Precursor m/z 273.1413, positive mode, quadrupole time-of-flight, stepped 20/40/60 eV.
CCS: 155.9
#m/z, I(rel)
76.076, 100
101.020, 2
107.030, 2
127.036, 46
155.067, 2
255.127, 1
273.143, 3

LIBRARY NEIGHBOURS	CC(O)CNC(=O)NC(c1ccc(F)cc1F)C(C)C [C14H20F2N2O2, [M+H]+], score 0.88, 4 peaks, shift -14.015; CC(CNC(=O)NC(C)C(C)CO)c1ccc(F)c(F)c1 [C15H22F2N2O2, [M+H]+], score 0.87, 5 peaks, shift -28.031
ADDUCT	[M+H]+
FORMULA	C13H18F2N2O2
FRAGMENTS	127.036 C7H5F2+, 76.076 C3H10NO+
NAME	1-[2-(3,4-difluorophenyl)propyl]-3-(1-hydroxypropan-2-yl)urea
SMILES	OCC(C)NC(=O)NCC(C)c1ccc(F)c(F)c1
